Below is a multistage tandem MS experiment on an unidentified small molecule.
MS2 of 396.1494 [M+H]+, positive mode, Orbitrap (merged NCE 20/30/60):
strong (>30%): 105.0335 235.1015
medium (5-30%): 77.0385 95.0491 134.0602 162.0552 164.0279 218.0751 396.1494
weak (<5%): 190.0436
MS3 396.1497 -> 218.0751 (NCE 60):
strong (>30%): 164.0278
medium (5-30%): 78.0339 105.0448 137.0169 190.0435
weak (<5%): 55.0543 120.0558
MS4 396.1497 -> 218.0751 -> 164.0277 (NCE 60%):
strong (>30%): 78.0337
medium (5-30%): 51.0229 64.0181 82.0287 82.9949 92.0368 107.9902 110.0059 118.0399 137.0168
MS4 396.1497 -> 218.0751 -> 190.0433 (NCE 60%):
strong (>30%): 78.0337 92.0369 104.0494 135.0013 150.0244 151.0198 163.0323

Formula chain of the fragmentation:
C20H22N5O2S+ -(C9H10N2O2)-> C11H12N3S+ -(C4H6)-> C7H6N3S+
C20H22N5O2S+ -(C9H10N2O2)-> C11H12N3S+ -(C2H4)-> C9H8N3S+
1. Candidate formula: C20H21N5O2S
2. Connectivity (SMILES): O=C(CNC(=O)c1ccccc1)NC1CCN(c2nc3cccnc3s2)CC1
